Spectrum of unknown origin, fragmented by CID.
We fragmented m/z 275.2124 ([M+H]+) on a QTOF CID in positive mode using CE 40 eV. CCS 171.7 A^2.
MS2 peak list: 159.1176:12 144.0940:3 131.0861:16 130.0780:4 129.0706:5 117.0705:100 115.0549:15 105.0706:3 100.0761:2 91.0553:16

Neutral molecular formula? C17H26N2O
Q: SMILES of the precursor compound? CC(C)(CNC1CC(c2ccccc2)C1(C)C)C(N)=O
